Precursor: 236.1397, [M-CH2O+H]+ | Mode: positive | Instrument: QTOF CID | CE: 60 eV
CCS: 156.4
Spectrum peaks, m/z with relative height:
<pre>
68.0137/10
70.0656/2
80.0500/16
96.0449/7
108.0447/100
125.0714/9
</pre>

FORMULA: C13H19N3O3
GROUPS: lactam; urea; piperazine; furan
SMILES: Cc1ccc(CCNC(=O)N2CC(=O)NC(C)C2)o1
